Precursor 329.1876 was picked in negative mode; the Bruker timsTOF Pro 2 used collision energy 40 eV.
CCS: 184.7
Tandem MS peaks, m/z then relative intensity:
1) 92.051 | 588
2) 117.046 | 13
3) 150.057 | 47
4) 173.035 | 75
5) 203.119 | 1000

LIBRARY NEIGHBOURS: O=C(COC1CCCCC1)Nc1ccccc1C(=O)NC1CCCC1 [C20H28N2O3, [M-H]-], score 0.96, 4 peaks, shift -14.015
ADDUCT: [M-H]-
CANDIDATE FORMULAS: C19H26N2O3 (+1.6 ppm), C18H31ClO3 (-3.9 ppm), C15H22N8O (+9.7 ppm); 25 CHNOPSFCl formulas within 10 ppm
FORMULA: C19H26N2O3
PRECURSOR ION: C19H25N2O3-
FRAGMENTS: 203.119 C12H15N2O-; 173.035 C9H5N2O2-; 150.057 C8H8NO2-; 92.051 C6H6N-
SMILES: O=C(COC1CCCC1)Nc1ccccc1C(=O)NC1CCCC1
NAME: N-cyclopentyl-2-[2-(cyclopentyloxy)acetamido]benzamide
